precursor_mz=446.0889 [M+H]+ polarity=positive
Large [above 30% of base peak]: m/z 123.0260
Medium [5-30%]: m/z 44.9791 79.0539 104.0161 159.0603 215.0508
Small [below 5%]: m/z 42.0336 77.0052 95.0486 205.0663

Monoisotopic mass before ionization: 445.0818
Which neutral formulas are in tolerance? C22H20FNO4S2 (-0.3 ppm), C12H16ClF4N9OS (-1.6 ppm), C10H19ClF3N5O9 (-1.6 ppm), C12H22Cl2F4N5O2P (-1.8 ppm), C11H23ClF3N5O4S2 (-3.6 ppm); 156 CHNOPSFCl formulas within 5 ppm
Formula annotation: C22H20FNO4S2
What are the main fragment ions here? 215.0508 C13H8FO2+, 159.0603 C11H8F+, 123.0260 C7H7S+, 104.0161 C3H6NOS+, 79.0539 C6H7+, 44.9791 CHS+, 42.0336 C2H4N+
Which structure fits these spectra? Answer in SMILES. O=C(c1cccc(Oc2ccc(F)cc2)c1)N1CCC(c2cccs2)S(=O)(=O)CC1
MS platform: Orbitrap ID-X
Collision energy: 60% (normalized)
